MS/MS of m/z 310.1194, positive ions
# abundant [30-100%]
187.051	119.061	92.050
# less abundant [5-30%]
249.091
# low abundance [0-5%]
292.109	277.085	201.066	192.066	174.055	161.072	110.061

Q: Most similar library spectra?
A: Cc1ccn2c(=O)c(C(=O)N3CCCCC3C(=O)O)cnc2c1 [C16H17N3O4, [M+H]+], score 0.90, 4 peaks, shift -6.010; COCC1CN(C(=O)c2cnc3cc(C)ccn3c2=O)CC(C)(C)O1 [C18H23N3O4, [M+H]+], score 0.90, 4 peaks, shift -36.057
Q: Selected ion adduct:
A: [M+H]+
Q: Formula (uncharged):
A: C17H15N3O3
Q: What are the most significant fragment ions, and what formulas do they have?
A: 187.051 C10H7N2O2+, 119.061 C7H7N2+, 110.061 C6H8NO+, 92.050 C6H6N+
Q: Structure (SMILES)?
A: COc1ccc(NC(=O)c2cnc3c(C)cccn3c2=O)cc1
Q: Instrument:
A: Bruker timsTOF Pro 2
Q: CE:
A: 40 eV
Q: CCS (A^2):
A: 170.9
